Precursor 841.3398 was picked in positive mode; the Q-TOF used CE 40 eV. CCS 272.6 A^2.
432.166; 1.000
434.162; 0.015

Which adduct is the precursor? [2M+Na]+
Chemical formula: C21H23N5O4
